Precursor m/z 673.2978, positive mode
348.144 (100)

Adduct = [2M+Na]+
Formula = C17H19N5O2
Fragments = 348.144 C17H19N5NaO2+
Instrument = Bruker timsTOF Pro 2
Collision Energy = stepped 20/40/60 eV
Ccs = 272.9
